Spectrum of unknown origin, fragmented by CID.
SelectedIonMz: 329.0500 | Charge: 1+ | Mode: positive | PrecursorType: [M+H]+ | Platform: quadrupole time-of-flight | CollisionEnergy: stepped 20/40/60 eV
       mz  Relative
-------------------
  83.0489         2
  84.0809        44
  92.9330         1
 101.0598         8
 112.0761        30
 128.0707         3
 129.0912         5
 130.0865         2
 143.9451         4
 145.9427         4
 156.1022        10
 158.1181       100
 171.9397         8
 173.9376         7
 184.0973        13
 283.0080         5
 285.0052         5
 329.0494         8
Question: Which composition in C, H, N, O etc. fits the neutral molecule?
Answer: C13H17BrN2O3
Question: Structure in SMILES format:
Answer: C1CCC(C(=O)OCC)CN1C(=O)c1cc(Br)c[nH]1
